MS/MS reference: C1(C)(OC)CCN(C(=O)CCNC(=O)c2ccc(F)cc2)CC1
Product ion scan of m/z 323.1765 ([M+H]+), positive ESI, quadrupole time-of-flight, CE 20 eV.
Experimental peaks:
98.097 660
123.025 113
130.123 230
152.108 105
184.134 93
194.062 980
291.151 999
323.177 350
CCS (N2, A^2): 180.1
